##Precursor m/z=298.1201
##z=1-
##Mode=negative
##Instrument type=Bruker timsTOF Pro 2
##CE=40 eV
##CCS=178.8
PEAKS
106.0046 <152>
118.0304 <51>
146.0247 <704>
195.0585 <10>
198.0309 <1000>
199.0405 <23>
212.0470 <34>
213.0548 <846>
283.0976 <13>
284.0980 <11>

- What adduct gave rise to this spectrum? [M-H]-
- Neutral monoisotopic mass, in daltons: 299.1270
- Deduce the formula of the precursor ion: C16H16N3O3-
- Peak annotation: 198.0309 C10H4N3O2-, 146.0247 C8H4NO2-, 106.0046 C4N3O-
- Give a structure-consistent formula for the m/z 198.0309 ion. C10H4N3O2-
- The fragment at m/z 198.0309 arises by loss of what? C6H12O
- Which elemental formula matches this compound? C16H17N3O3
- What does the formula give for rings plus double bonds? 10
- Key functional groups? methoxy, aniline nitrogen, nitrile, benzene ring
- Propose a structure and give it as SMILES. COc1ccc(-c2nc(C#N)c(NCC3CCCO3)o2)cc1
